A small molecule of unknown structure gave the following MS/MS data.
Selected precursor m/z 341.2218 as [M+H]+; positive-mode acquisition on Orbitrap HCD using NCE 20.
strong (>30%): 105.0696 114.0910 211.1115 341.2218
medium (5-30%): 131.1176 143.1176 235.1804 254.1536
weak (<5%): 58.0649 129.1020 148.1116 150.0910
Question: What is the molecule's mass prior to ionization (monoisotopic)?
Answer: 340.2151
Question: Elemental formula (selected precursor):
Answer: C21H29N2O2+
Question: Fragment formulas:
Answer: 211.1115 C15H15O+; 114.0910 C6H12NO+; 105.0696 C8H9+
Question: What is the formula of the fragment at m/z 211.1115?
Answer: C15H15O+
Question: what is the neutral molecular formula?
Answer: C21H28N2O2
Question: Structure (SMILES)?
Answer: Cc1ccc(COc2ccccc2CNCCN2CCOCC2)cc1
Question: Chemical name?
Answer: N-{2-[(4-methylbenzyl)oxy]benzyl}-2-(morpholin-4-yl)ethanamine
